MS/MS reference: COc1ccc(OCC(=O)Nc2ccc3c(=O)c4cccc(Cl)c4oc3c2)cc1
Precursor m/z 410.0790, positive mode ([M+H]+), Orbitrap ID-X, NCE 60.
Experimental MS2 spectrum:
MZ	286.0265	258.0311	246.0315	133.0517	124.0512
abundance	100	13	11	9	13
